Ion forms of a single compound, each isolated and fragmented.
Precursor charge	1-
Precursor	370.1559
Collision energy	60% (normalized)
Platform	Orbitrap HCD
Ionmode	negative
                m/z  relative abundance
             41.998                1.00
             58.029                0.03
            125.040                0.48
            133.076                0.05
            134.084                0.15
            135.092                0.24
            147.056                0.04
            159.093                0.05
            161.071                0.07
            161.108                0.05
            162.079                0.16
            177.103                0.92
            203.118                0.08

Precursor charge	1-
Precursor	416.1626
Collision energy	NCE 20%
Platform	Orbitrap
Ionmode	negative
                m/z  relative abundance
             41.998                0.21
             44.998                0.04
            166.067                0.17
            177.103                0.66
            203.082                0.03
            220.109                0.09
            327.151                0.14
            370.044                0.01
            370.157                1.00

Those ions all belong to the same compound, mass 371.1632 from 370.1559 as [M-H]-, 371.1644 from 416.1626 as [M+HCOO]-.
Identify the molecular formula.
C20H22FN3O3
Q: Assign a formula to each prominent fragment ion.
from the [M+HCOO]- precursor, 370.157 C20H21FN3O3-, 327.151 C19H20FN2O2-, 220.109 C11H14N3O2-, 177.103 C10H13N2O-, 41.998 CNO-
Any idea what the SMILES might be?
CC(=O)Nc1c(C)cc(NC(=O)NC2COc3ccc(F)cc3C2)cc1C
